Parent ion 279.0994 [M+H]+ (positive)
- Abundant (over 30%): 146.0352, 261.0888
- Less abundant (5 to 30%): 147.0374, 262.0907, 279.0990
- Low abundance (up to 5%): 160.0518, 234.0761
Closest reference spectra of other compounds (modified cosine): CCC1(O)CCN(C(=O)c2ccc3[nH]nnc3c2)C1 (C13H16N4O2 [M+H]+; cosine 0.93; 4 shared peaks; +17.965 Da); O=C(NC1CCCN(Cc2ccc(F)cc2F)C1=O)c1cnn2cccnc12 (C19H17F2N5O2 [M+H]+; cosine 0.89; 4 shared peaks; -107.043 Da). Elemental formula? C14H10N6O. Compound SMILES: c12cccc(NC(=O)c3cnn4cccnc34)c1[nH]nc2. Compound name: N-(1H-indazol-7-yl)pyrazolo[1,5-a]pyrimidine-3-carboxamide. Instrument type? Bruker timsTOF Pro 2. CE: 20 eV. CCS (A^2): 158.4.
